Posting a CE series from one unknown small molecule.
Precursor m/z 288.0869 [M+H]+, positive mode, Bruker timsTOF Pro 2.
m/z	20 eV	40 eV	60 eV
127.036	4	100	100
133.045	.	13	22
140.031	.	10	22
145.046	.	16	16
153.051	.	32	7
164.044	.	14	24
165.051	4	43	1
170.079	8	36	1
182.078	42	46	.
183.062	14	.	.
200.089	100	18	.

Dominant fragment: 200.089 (C10H12F2NO+) at low energy, 127.036 (C7H5F2+) at high energy.
1. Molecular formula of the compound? C13H15F2NO2S
2. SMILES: c1(C2OCCC2NC(=O)CSC)ccc(F)c(F)c1
3. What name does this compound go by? rac-N-[(2R,3S)-2-(3,4-difluorophenyl)oxolan-3-yl]-2-(methylsulfanyl)acetamide
